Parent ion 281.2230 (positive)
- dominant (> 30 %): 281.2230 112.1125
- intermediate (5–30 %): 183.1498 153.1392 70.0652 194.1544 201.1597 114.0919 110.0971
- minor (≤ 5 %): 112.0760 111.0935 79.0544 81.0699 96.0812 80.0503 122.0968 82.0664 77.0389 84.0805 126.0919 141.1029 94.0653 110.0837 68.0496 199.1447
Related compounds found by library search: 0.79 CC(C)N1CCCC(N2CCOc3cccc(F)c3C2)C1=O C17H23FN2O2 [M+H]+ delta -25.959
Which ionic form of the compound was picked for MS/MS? [M+H]+
Predicted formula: C16H28N2O2
Elucidated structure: C(C)(C)N1CCCC(N2CCOC3(CCCC3)C2)C1=O
MS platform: Bruker timsTOF Pro 2
Energy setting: stepped 20/40/60 eV
CCS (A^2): 167.9
